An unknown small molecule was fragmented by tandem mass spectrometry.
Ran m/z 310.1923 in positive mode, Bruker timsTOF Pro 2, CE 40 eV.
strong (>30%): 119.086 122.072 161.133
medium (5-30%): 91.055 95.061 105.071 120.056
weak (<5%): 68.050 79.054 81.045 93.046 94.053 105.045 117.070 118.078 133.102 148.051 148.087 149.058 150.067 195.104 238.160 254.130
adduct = [M+H]+
formula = C19H23N3O
smiles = n1cncc2c1CN(C(=O)C(C)c1cccc(CC(C)C)c1)C2
